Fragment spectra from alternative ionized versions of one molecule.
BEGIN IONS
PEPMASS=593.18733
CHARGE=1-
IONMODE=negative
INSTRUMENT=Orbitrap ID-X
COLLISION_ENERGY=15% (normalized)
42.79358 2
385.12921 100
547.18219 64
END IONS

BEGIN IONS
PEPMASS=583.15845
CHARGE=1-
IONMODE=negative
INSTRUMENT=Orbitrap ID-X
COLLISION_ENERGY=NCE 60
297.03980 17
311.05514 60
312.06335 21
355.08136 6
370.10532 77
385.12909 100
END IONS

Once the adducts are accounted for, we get 548.1891 from 593.18733 as [M+HCOO]-, 548.1890 from 583.15845 as [M+Cl]-.
- Top-ranked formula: C27H32O12
- Main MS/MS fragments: from the [M+Cl]- precursor, 385.12909 C21H21O7-; 370.10532 C20H18O7-; 312.06335 C17H12O6-; 311.05514 C17H11O6-; 297.03980 C16H9O6-
- What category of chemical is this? Phenylpropanoids and polyketides / Flavonoids
- 2D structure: COc1ccc(-c2oc3c(CCC(C)(C)O)c(OC4OC(CO)C(O)C(O)C4O)cc(O)c3c(=O)c2O)cc1
- Compound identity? Maohuoside A
